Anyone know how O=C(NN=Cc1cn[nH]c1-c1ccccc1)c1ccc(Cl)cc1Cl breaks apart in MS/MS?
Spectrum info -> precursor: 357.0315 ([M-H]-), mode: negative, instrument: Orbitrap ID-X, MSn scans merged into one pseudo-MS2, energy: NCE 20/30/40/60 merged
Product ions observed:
```
'41.9980': 16,
'64.0066': 8,
'65.0144': 51,
'90.0098': 3,
'138.9956': 6,
'143.0607': 6,
'167.0017': 53,
'168.0565': 100,
'170.0715': 9,
'211.0619': 6,
'218.0124': 21,
'321.0542': 79,
'357.0306': 47
```
